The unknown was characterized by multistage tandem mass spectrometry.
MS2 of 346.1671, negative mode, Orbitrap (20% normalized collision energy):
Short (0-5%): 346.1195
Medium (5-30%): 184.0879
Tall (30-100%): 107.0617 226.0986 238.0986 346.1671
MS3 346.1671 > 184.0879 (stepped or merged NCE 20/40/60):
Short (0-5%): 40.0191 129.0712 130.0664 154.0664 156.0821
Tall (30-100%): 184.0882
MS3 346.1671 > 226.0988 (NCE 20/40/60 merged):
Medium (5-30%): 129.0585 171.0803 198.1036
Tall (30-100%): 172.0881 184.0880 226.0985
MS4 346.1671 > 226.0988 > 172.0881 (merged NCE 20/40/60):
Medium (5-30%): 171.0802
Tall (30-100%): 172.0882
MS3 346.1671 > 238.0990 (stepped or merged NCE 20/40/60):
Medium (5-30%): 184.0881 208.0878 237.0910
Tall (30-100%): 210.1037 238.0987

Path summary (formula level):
C20H20N5O- -(C9H10N2O)-> C11H10N3-
C20H20N5O- -(C7H8N2)-> C13H12N3O- -(C3H2O)-> C10H10N3-
C20H20N5O- -(C6H8N2)-> C14H12N3O-
{"adduct": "[M-H]-", "formula": "C20H21N5O", "smiles": "Cc1cccc(-c2nnc3n2CC(C(=O)Nc2cc(C)ccn2)CC3)c1"}
